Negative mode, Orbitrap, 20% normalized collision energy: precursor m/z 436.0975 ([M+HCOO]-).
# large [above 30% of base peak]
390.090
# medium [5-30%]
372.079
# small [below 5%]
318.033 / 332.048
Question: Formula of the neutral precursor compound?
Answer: C20H19ClFNO4
Question: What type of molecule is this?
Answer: 1-benzopyrans
Question: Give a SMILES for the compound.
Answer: CC(=O)c1ccc2c(c1)C(NC(=O)c1ccc(F)c(Cl)c1)C(O)C(C)(C)O2
Question: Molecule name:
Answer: Tonabersat
